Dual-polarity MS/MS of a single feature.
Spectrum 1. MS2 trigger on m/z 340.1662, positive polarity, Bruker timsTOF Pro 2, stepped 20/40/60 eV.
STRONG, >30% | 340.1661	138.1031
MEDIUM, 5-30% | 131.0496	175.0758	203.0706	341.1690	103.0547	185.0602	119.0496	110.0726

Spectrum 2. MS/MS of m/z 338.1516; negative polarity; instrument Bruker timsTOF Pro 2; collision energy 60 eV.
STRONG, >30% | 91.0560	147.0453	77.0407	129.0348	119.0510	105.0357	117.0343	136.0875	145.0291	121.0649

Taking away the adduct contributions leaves 339.1589 from 340.1662 as [M+H]+; 339.1589 from 338.1516 as [M-H]-.
Formula	C19H21N3O3
Fragments	from the [M-H]- precursor, 147.0453 C9H7O2-; 129.0348 C9H5O-; 119.0510 C8H7O-; 91.0560 C7H7-; 77.0407 C6H5-
Smiles	c1(NC(=O)C2CC2c2ccc3c(c2)OCCO3)c2c(nn1C)CCC2
